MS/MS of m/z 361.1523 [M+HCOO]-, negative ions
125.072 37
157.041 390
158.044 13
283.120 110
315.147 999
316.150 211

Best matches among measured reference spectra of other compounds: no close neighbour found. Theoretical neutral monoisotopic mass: 316.1535. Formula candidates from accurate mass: C16H20N4O3 (+1.8 ppm), C13H21FN4O4 (-1.9 ppm), C8H25ClN8OS (-6.2 ppm); 36 CHNOPSFCl formulas within 10 ppm. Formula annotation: C16H20N4O3. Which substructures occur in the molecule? methoxy, nitrile, urea, carbamate, benzene ring, piperidine. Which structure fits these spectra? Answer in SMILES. COC(=O)N1CCCC(NC(=O)NCc2ccc(C#N)cc2)C1. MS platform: Bruker timsTOF Pro 2. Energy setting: 20 eV. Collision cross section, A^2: 192.3.
